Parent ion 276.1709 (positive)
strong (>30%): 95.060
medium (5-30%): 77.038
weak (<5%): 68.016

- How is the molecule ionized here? [M+H-CH3OH]+
- Mass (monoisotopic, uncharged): 307.1896
- Which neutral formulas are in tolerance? C16H25N3O3 (+0.8 ppm), C9H25N9OS (-1.4 ppm), C15H30ClNO3 (-5.2 ppm), C9H22FN9O2 (+5.8 ppm), C16H28ClF2N (+6.5 ppm); 14 CHNOPSFCl formulas within 10 ppm
- Formula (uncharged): C16H25N3O3
- What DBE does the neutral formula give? 6
- In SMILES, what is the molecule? C1CN(C(=O)Cc2cnn(C)c2)C(C2CCCC2OC)CO1
- MS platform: Bruker timsTOF Pro 2
- Energy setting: 60 eV
- Collision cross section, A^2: 161.5
